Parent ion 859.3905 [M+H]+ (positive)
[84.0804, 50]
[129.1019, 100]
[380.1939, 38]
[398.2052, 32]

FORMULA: C33H54N12O15
FRAGMENTS: 129.1019 C6H13N2O+, 84.0804 C5H10N+
SMILES: CC(NC(=O)C1CCC(=O)N1)C(=O)NC(CCCCN)C(=O)NC(CO)C(=O)NC(CCC(N)=O)C(=O)NCC(=O)NCC(=O)NC(CO)C(=O)NC(CC(N)=O)C(=O)O
NAME: Nonathymulin
INSTRUMENT: Orbitrap ID-X
COLLISION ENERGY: 30% (normalized)
